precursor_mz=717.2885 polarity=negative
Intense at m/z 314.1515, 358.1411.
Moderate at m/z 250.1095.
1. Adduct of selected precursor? [2M-H]-
2. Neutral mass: 359.1481
3. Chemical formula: C18H21N3O5
4. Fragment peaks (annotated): 358.1411 C18H20N3O5-; 314.1515 C17H20N3O3-
5. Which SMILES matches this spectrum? COc1cc2c(cc1OC)C(CC(=O)O)N(C(=O)Cn1cccn1)CC2
6. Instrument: Bruker timsTOF Pro 2
7. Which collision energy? 40 eV
8. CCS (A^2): 260.2
